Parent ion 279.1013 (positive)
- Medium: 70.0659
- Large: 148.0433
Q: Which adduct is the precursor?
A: [M+H]+
Q: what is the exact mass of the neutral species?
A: 278.0936
Q: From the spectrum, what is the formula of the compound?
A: C10H18N2O5S
Q: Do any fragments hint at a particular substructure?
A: 70.0659 = pyrrolinium (proline/pyrrolidine immonium)
Q: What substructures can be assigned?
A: carboxylic acid; amide; sulfonamide; pyrrolidine
Q: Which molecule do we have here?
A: 3-[1-(1-methanesulfonylpyrrolidin-2-yl)-N-methylformamido]propanoic acid
Q: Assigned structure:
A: CN(CCC(=O)O)C(=O)C1CCCN1S(C)(=O)=O
Q: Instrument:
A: Bruker timsTOF Pro 2
Q: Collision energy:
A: 40 eV
Q: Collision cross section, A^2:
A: 155.8
